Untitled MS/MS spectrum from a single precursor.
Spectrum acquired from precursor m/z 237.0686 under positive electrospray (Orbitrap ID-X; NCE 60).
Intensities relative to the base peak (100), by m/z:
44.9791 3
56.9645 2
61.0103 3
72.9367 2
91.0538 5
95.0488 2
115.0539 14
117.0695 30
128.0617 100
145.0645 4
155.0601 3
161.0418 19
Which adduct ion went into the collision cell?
[M+H]+
Molecular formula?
C11H12N2O2S
Functional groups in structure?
urea, benzene ring, thiophene
Which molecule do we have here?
Zileuton
Any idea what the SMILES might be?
CC(c1cc2ccccc2s1)N(O)C(N)=O
